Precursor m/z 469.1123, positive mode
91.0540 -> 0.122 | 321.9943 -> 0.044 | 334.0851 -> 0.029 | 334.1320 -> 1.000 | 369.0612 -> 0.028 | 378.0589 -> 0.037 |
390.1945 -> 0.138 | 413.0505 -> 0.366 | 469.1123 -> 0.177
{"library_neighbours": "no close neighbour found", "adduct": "[M+H]+", "formula": "C21H26BrFN2O4", "precursor_ion": "C21H27BrFN2O4+", "diagnostic_ions": "91.0540 = benzyl/tropylium", "smiles": "CC(C)(C)OC(=O)Nc1cc(Br)c(NCC(O)COCc2ccccc2)cc1F", "instrument": "Orbitrap ID-X", "collision_energy": "15% (normalized)"}
